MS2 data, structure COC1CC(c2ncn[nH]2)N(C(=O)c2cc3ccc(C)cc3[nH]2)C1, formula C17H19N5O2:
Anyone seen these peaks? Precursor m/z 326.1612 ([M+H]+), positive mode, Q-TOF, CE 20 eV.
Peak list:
pic 169.109 / 1000 [C7H13N4O+], pic 158.060 / 386 [C10H8NO+], pic 195.088 / 210 [C8H11N4O2+], pic 326.162 / 166 [C17H20N5O2+], pic 96.056 / 94 [C4H6N3+]
CCS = 179.8
